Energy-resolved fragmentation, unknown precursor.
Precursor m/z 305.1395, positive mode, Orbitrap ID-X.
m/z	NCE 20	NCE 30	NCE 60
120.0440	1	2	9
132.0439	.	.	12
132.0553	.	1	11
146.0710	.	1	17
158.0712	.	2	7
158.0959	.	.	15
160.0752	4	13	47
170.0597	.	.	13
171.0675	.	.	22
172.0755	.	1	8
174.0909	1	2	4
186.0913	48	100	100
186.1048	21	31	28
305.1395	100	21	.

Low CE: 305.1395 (C18H17N4O+) most intense. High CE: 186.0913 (C12H12NO+) most intense.
Which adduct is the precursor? [M+H]+. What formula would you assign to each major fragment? 186.0913 C12H12NO+; 170.0597 C11H8NO+; 160.0752 C10H10NO+; 158.0959 C11H12N+; 146.0710 C8H8N3+; 132.0553 C7H6N3+; 132.0439 C8H6NO+. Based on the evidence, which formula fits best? C18H16N4O. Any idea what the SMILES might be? N#Cc1ccc(N2CCCC(c3nc4ccccc4o3)C2)nc1.
